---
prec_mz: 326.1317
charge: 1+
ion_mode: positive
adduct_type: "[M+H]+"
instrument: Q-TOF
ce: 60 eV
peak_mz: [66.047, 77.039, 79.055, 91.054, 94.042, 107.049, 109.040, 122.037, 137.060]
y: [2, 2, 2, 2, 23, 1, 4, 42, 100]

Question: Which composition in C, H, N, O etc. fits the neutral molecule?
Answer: C15H17F2N3O3
Question: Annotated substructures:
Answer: amide; methoxy; benzene ring; pyrazole
Question: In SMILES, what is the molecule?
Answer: COc1cc(CN(C)C(=O)c2cnn(C)c2)ccc1OC(F)F
Question: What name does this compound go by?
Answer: N-{[4-(difluoromethoxy)-3-methoxyphenyl]methyl}-N,1-dimethyl-1H-pyrazole-4-carboxamide
